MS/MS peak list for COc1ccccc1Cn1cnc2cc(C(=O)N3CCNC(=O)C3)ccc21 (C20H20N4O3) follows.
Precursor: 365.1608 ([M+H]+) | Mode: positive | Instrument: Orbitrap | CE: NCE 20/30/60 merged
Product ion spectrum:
**large** 91.0538 [C7H7+]	121.0643 [C8H9O+]
**medium** 93.0695 [C7H9+]	109.0644 [C7H9O+]	365.1605 [C20H21N4O3+]
**small** 65.0382 [C5H5+]	107.0488 [C7H7O+]	119.0600 [C7H7N2+]
